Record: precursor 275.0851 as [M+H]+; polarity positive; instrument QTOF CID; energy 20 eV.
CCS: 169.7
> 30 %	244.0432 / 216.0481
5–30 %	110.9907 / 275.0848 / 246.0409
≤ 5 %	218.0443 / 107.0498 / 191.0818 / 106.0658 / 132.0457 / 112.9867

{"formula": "C14H14N2O2S", "smiles": "CNC(=O)Cc1ccc(NC(=O)c2cccs2)cc1"}
